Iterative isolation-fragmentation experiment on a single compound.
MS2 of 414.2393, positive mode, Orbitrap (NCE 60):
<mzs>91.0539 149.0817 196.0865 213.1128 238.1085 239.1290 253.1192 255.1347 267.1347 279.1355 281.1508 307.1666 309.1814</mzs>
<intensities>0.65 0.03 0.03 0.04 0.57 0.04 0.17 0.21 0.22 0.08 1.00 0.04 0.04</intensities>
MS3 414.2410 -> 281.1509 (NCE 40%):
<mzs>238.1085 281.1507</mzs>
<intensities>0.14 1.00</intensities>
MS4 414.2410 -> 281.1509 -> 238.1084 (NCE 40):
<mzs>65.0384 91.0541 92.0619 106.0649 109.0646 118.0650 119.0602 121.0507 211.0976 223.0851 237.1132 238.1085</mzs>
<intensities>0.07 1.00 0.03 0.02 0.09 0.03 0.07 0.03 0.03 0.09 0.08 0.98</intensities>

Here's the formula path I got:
C24H28N7+ -(C9H11N)-> C15H17N6+ -(C2H5N)-> C13H12N5+
Q: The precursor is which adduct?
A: [M+H]+
Q: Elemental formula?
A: C24H27N7
Q: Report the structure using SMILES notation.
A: c1(C)ccc(Nc2nc(N3CCN(Cc4ccccc4)CC3)nc3c2cnn3C)cc1
